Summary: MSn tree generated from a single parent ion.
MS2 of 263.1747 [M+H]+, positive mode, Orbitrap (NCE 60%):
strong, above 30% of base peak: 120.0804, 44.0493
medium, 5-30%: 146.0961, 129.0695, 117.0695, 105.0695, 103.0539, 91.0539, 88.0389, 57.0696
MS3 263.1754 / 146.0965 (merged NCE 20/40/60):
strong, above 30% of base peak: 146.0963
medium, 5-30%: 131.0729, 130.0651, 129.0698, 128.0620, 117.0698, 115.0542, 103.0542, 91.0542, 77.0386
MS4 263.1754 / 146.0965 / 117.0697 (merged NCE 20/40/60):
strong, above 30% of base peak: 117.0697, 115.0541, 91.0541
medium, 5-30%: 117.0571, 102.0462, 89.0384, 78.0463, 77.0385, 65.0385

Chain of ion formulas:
C15H23N2O2+, minus C5H11NO2 gives C10H12N+, minus CH3N gives C9H9+
Question: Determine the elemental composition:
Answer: C15H22N2O2
Question: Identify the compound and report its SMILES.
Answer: CC(C)(C)OC(=O)N1CCNCC1c1ccccc1
